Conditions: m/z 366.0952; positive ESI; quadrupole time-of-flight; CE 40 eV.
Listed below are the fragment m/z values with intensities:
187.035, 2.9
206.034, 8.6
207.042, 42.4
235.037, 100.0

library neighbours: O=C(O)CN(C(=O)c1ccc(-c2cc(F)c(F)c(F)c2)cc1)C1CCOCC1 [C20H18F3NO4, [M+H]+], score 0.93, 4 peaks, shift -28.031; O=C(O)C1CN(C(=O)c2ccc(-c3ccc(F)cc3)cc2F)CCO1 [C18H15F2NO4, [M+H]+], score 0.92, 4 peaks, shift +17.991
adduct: [M+H]+
candidate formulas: C18H14F3NO4 (+1.2 ppm), C10H22Cl2FN5O2S (+6.6 ppm), C13H20F5NOS2 (-7.5 ppm); 120 CHNOPSFCl formulas within 10 ppm
formula: C18H14F3NO4
rdbe: 11
name: 4-{3',4',5'-trifluoro-[1,1'-biphenyl]-4-carbonyl}morpholine-2-carboxylic acid
smiles: O=C(O)C1CN(C(=O)c2ccc(-c3cc(F)c(F)c(F)c3)cc2)CCO1
